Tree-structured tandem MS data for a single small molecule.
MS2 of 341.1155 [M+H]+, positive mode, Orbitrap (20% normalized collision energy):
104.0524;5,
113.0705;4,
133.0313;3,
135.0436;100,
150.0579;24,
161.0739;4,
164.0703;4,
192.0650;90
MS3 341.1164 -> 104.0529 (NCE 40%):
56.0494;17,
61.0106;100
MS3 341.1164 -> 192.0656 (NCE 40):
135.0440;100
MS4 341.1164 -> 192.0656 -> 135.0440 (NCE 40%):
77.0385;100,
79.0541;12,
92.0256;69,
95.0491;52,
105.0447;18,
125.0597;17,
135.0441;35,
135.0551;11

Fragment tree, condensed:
C15H21N2O5S+ -(C11H11NO5)-> C4H10NS+
C15H21N2O5S+ -(C5H11NO2S)-> C10H10NO3+ -(C2H3NO)-> C8H7O2+
{"formula": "C15H20N2O5S", "smiles": "c1cc(OC)ccc1C(=O)NCC(=O)NC(CCSC)C(=O)O"}
